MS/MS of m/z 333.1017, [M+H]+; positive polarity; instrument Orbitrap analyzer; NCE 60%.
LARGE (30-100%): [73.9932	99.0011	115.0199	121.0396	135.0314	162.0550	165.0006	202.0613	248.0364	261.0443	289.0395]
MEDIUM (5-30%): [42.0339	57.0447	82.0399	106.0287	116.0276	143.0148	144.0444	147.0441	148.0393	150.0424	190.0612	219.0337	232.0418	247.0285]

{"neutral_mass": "332.0943", "formula": "C15H16N4O3S", "fragments": "289.0395 C12H9N4O3S+; 261.0443 C11H9N4O2S+; 247.0285 C10H7N4O2S+; 147.0441 C9H7O2+", "groups": "benzene ring", "smiles": "CCOc1cccc(-c2nn3c(=O)c(C)nnc3s2)c1OCC"}
